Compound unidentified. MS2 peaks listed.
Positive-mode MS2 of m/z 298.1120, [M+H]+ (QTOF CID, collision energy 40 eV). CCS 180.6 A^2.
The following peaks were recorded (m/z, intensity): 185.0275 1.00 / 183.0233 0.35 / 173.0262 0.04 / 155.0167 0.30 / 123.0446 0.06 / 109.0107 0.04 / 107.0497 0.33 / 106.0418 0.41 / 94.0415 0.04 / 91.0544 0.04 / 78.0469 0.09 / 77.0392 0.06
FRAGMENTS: 185.0275 C8H9O3S+; 155.0167 C7H7O2S+; 107.0497 C7H7O+; 106.0418 C7H6O+; 78.0469 C6H6+
DIAGNOSTIC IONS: 77.0392 = phenyl
FORMULA: C14H19NO4S
RDBE: 6
GROUPS: amide; benzene ring
SMILES: CS(=O)(=O)c1ccc(OCC(=O)NC2CCCC2)cc1
